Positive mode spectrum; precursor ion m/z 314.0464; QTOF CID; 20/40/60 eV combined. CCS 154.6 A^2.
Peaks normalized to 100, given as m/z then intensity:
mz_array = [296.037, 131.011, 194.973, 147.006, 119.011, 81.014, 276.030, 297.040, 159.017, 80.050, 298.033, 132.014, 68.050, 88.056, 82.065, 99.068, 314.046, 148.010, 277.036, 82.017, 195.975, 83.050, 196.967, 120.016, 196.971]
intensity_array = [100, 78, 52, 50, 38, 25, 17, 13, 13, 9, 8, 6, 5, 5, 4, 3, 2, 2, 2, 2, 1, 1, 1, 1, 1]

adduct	[M+H]+
formula	C11H11F4NO3S
smiles	O=S(=O)(c1cc(F)c(F)cc1F)N1CC(F)CC1CO
